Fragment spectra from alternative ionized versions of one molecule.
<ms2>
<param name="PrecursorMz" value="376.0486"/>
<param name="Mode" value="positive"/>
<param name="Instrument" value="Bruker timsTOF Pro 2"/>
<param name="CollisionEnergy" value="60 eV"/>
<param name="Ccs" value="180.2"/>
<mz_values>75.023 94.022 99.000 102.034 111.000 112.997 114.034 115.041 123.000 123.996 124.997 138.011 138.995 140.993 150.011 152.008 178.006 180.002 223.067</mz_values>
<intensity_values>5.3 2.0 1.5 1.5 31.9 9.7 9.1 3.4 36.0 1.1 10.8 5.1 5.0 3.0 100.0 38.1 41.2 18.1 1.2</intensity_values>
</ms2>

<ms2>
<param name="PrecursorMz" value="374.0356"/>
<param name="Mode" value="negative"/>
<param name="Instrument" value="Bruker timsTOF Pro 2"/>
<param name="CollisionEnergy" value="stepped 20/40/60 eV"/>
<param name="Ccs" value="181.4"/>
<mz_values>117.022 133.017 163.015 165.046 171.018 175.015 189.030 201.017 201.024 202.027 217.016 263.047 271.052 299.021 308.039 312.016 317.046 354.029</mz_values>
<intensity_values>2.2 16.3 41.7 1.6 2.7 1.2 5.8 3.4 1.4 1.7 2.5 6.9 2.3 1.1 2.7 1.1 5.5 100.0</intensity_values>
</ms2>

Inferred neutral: 375.0413 from 376.0486 as [M+H]+, 375.0429 from 374.0356 as [M-H]-
Question: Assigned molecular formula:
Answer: C17H11ClFN3O4
Question: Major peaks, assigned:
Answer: from the [M+H]+ precursor, 150.011 C8H5ClN+, 111.000 C6H4Cl+, 75.023 C6H3+
Question: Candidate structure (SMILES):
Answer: Cc1onc(-c2ccccc2Cl)c1C(=O)Nc1cc([N+](=O)[O-])ccc1F
